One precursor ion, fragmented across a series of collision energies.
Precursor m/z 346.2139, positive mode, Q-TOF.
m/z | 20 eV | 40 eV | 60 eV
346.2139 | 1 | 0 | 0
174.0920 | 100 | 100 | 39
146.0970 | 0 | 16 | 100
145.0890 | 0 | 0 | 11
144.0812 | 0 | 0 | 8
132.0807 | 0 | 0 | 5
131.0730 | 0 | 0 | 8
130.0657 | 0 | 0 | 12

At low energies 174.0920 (C11H12NO+) dominates the spectrum; 146.0970 (C10H12N+) does so at high energies.
Which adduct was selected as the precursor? [M+H]+. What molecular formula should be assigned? C19H27N3O3. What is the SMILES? CNC(=O)C1(COC)CCCN1Cc1ccc2c(c1)CCC(=O)N2C. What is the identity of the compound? 2-(methoxymethyl)-N-methyl-1-[(1-methyl-2-oxo-1,2,3,4-tetrahydroquinolin-6-yl)methyl]pyrrolidine-2-carboxamide.
